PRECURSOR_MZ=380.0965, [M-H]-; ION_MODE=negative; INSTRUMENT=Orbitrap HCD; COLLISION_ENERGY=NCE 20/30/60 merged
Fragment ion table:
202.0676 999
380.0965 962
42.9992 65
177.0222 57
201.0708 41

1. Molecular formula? C19H17BClN3O3
2. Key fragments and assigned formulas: 202.0676 C10H9BNO3-, 177.0222 C9H6ClN2-, 42.9992 BO2-
3. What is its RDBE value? 13
4. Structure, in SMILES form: CC1(C)OB(O)c2cc(NC(=O)c3ccc(-n4cccn4)cc3Cl)ccc21
